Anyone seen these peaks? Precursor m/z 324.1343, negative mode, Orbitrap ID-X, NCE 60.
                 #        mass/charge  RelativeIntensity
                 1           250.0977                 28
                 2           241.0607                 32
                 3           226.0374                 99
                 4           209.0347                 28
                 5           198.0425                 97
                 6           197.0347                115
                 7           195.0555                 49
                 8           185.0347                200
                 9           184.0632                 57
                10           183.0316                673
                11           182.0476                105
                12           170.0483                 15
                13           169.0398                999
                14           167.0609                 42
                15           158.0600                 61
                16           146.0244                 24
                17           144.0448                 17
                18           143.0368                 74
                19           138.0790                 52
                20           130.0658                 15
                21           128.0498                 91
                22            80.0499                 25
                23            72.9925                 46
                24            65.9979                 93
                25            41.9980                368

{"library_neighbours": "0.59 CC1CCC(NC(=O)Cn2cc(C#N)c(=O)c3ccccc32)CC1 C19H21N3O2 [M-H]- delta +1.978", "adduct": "[M-H]-", "neutral_mass": "325.1426", "candidate_formulas": "C10H23N5O5S (-1.3 ppm), C18H19N3O3 (-3.3 ppm), C10H21ClFN7O2 (-4.2 ppm); 20 CHNOPSFCl formulas within 5 ppm", "formula": "C18H19N3O3", "fragments": "185.0347 C10H5N2O2-, 183.0316 C11H5NO2-, 182.0476 C11H6N2O-, 169.0398 C10H5N2O-, 143.0368 C9H5NO-, 128.0498 C9H6N-, 65.9979 C3NO-, 41.9980 CNO-", "name": "N-(3-tert-butyl-1,2-oxazol-5-yl)-6-methoxyquinoline-4-carboxamide", "smiles": "c1cc2nccc(C(=O)Nc3cc(C(C)(C)C)no3)c2cc1OC"}
